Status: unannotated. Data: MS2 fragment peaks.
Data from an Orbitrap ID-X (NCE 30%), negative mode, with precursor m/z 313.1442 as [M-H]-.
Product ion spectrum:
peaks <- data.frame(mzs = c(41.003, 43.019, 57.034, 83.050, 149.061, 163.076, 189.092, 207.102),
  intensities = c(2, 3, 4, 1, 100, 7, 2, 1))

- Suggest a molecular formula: C19H22O4
- functional_groups: ketone, phenol, alcohol, benzene ring
- Structure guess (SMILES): O=C(CCc1ccc(O)cc1)CC(O)CCc1ccc(O)cc1
- Which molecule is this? Platyphyllonol
- Which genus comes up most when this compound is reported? Alnus
